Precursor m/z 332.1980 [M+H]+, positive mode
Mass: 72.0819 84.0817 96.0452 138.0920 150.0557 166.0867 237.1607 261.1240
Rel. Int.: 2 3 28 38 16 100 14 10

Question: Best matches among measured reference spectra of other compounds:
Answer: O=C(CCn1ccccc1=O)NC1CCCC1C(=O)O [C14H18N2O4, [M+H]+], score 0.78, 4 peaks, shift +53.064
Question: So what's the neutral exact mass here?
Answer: 331.1896
Question: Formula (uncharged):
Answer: C18H25N3O3
Question: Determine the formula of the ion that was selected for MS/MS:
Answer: C18H26N3O3+
Question: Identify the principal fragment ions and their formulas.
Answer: 166.0867 C9H12NO2+, 138.0920 C8H12NO+, 96.0452 C5H6NO+
Question: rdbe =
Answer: 8
Question: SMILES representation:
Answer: O=C(CCn1ccccc1=O)NC1(C(=O)NCC2CC2)CCCC1
Question: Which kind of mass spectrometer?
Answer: Bruker timsTOF Pro 2
Question: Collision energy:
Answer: 20 eV
Question: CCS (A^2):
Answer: 179.8
